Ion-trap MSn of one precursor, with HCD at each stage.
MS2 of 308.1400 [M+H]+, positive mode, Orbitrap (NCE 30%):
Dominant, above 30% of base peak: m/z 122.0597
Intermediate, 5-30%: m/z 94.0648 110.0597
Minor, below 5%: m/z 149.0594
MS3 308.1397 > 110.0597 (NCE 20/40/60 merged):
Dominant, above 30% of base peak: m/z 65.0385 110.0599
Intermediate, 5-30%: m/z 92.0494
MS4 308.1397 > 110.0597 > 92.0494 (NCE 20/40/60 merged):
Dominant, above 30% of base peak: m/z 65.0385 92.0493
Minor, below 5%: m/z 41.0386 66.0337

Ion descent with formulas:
C18H18N3O2+ -(C12H10N2O)-> C6H8NO+ -(H2O)-> C6H6N+
1. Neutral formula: C18H17N3O2
2. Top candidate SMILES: c1(OC)ncccc1CN(C)C(=O)c1nccc2ccccc12
3. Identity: N-[(2-METHOXYPYRIDIN-3-YL)METHYL]-N-METHYLISOQUINOLINE-1-CARBOXAMIDE
